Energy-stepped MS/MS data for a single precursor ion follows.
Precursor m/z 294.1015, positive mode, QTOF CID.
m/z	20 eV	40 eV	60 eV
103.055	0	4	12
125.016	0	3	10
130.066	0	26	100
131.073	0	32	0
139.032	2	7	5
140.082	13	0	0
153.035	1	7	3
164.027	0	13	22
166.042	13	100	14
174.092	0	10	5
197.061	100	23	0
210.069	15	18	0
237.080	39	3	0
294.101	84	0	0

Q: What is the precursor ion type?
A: [M+H]+
Q: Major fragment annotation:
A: 210.069 C11H13ClNO+; 174.092 C11H12NO+; 166.042 C9H9ClN+; 164.027 C9H7ClN+; 140.082 C6H10N3O+; 131.073 C9H9N+; 130.066 C9H8N+; 103.055 C8H7+
Q: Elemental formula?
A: C14H16ClN3O2
Q: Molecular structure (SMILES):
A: c1cc(Cl)ccc1C1CN(Cc2nonc2C)CCO1
